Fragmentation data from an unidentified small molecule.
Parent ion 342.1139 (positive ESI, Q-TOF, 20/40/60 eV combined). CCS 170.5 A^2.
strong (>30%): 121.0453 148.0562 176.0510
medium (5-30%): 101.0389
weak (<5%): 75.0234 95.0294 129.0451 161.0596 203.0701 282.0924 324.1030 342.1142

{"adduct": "[M+H]+", "formula": "C19H16FNO4", "smiles": "O=C(O)CCc1ccc(OCc2coc(-c3cccc(F)c3)n2)cc1"}
